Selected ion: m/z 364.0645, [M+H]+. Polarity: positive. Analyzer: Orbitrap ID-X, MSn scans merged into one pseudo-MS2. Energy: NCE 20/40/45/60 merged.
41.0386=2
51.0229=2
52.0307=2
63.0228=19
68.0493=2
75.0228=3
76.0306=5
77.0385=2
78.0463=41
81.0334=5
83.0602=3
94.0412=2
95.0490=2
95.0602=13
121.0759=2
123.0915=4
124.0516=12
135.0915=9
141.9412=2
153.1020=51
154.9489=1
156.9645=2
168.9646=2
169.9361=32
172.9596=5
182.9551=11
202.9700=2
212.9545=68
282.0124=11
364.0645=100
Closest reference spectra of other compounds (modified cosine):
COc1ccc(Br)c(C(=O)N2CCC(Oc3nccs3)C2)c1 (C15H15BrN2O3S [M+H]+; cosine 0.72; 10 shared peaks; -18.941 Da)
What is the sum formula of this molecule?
C16H18BrN3O2
Give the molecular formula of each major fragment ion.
282.0124 C12H13BrNO2+, 212.9545 C8H6BrO2+, 169.9361 C6H3BrO+, 95.0602 C5H7N2+, 78.0463 C6H6+
Substructures:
amide, methoxy, benzene ring, pyrazole, aryl bromide
Translate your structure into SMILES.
COc1ccc(Br)c(C(=O)N2CC(Cn3cc(C)cn3)C2)c1
Q: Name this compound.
1-{[1-(2-bromo-5-methoxybenzoyl)azetidin-3-yl]methyl}-4-methyl-1H-pyrazole
